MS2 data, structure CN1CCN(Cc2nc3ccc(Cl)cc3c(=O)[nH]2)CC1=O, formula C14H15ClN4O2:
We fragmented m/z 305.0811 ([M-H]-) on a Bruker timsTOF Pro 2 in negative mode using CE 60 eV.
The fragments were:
intense (over 30%): 157.040	192.010	193.017
moderate (5 to 30%): 114.022	129.046	142.017	156.033	191.002
faint (up to 5%): 65.998	116.014	149.999	151.006	164.015	177.993	205.017	218.013
